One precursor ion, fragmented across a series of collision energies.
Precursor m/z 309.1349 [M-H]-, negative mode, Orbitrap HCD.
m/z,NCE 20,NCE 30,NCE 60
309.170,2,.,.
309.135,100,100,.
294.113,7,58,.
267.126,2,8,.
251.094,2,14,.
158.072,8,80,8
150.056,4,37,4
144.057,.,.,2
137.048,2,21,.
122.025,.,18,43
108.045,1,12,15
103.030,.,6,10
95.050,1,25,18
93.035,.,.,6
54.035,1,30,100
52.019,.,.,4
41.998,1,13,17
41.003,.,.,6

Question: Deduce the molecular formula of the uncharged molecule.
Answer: C17H18N4O2
Question: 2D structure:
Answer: Cc1cc(C(=O)NCc2cc(-c3ccncc3)nn2C)c(C)o1
